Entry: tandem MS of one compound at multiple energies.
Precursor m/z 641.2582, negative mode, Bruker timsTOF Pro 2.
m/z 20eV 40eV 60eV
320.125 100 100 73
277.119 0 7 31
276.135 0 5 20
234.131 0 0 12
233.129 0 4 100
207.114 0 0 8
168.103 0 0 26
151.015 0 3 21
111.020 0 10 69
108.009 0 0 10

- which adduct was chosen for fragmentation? [2M-H]-
- Molecular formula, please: C15H19N3O5
- SMILES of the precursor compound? O=C(O)C1CC2CCCCC2N1C(=O)Cn1ccc(=O)[nH]c1=O
